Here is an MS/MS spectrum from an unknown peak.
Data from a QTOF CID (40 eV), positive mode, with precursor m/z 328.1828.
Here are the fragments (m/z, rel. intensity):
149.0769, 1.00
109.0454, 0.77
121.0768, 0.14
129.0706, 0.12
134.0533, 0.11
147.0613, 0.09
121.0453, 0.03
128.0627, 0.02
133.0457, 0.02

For [M+H]+ the neutral molecule weighs 328.1828 - 1.0073 = 327.1755.
30 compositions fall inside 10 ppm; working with C19H22FN3O (+2.5 ppm; RDBE 10).
Main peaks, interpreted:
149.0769 C10H10F+, loss of C9H13N3O
147.0613 C10H8F+, loss of C9H15N3O
134.0533 C9H7F+, loss of C10H16N3O
121.0453 C8H6F+, loss of C11H17N3O
109.0454 C7H6F+, loss of C12H17N3O; fluorobenzyl
Interpreted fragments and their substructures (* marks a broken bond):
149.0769 *C(c1ccc(F)cc1)C1CC1
147.0613 *C(c1ccc(F)cc1)C1CC1
109.0454 *C(*)c1ccc(F)cc1
Note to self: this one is CN(C(=O)C1CCCc2[nH]ncc21)C(c1ccc(F)cc1)C1CC1, C19H22FN3O.
